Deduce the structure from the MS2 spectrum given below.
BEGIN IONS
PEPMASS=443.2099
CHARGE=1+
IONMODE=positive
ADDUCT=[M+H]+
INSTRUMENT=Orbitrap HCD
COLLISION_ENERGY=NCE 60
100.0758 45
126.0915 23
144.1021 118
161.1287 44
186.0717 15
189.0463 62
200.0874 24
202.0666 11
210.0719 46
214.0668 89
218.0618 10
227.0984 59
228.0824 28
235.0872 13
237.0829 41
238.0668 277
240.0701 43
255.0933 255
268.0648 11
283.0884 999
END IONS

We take [M+H]+, so the intact neutral weighs 443.2099 - 1.0073 = 442.2026 Da.
74 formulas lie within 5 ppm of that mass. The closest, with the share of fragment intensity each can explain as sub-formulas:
C14H30N6O10 +0.6 ppm, 70%
C14H29F2N8O4P +2.0 ppm, 85%
C17H35ClN4O5S +2.2 ppm, 99%
C23H27FN4O4 +2.2 ppm, 100%
C16H35N4O6PS +2.6 ppm, 99%
Coverage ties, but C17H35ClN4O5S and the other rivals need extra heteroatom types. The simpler C23H27FN4O4 is right (+2.2 ppm; RDBE 12).
What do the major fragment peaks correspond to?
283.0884 C16H12FN2O2+, loss of C7H16N2O2
255.0933 C15H12FN2O+, loss of C8H16N2O3
238.0668 C15H9FNO+, loss of C8H19N3O3
227.0984 C14H12FN2+, loss of C9H16N2O4
210.0719 C14H9FN+, loss of C9H19N3O4
144.1021 C7H14NO2+, loss of C16H14FN3O2
100.0758 C5H10NO+, loss of C18H18FN3O3; methylene-morpholinium
Annotated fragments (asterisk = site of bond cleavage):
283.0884 *C(=O)c1c(C)[nH]c(C=C2C(=O)Nc3ccc(F)cc32)c1C
255.0933 *c1c(C)[nH]c(C=C2C(=O)Nc3ccc(F)cc32)c1C
144.1021 *CC(O)CN1CCOCC1
100.0758 *CN1CCOCC1
Result: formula C23H27FN4O4, SMILES Cc1[nH]c(C=C2C(=O)Nc3ccc(F)cc32)c(C)c1C(=O)NCC(O)CN1CCOCC1
